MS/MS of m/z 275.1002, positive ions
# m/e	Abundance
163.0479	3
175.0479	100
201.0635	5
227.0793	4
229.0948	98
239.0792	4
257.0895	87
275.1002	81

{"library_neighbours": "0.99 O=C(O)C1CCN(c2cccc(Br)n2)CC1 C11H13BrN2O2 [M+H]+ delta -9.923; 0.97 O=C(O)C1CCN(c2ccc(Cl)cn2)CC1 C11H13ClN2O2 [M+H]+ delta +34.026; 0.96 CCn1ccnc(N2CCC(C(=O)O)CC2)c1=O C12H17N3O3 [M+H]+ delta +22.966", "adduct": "[M+H]+", "formula": "C12H13F3N2O2", "neutral_losses": "H2O (water) to 257.0895, H4O2 (two waters) to 239.0792, CH2O2 (formic acid (or H2O + CO)) to 229.0948", "smiles": "O=C(O)C1CCN(c2ccc(C(F)(F)F)cn2)CC1", "instrument": "Orbitrap ID-X", "collision_energy": "NCE 30"}
